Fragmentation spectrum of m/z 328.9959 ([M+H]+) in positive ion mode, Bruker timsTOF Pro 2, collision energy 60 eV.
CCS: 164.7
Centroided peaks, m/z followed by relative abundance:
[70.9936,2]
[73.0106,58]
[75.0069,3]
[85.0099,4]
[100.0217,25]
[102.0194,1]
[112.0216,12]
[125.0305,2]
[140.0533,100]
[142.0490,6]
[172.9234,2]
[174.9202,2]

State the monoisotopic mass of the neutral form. 327.9881
Which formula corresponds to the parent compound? C12H13BrN2O2S
Write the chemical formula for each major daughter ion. 140.0533 C7H10NS+, 100.0217 C4H6NS+
Rings/DBs: 7
What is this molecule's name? 5-bromo-N-[2-(5-methyl-1,3-thiazol-2-yl)propan-2-yl]furan-2-carboxamide
Give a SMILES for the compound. Cc1cnc(C(C)(C)NC(=O)c2ccc(Br)o2)s1
